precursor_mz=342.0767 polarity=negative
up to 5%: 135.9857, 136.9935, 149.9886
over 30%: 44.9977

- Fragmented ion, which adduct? [M+HCOO]-
- Which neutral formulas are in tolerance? C12H15N3O4S (+0.6 ppm), C11H17ClFNO5 (+1.9 ppm), C7H10F3N7O3 (-4.1 ppm); 23 CHNOPSFCl formulas within 5 ppm
- Identify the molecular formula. C12H15N3O4S
- What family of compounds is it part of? Organoheterocyclic compounds / Benzoxadiazoles
- Contained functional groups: alcohol; nitro; thioether; benzene ring
- Tentative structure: O=[N+]([O-])c1ccc(SCCCCCCO)c2nonc12
- Identify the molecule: NBDHEX
- Instrument: Orbitrap ID-X
- CE: NCE 60
